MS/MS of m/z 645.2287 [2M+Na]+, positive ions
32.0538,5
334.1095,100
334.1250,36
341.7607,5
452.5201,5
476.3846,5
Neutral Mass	311.1182
Formula	C16H14FN5O
Rdbe	12
Instrument	Bruker timsTOF Pro 2
Collision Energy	60 eV
Ccs	257.8
